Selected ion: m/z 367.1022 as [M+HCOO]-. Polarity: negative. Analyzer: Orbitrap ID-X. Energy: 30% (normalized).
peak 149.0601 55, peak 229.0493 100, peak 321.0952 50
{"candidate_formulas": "C14H24Cl2N2S (+0.8 ppm), C14H20F2O4S (-3.2 ppm), C14H17F3O5 (+3.7 ppm), C16H18O7 (-3.9 ppm); 34 CHNOPSFCl formulas within 5 ppm", "formula": "C16H18O7", "precursor_ion": "C17H19O9-", "class": "Naphthopyrans / Naphthopyranones", "smiles": "CC1OC(CCO)CC2(O)C(=O)c3cccc(O)c3C(=O)C12O"}
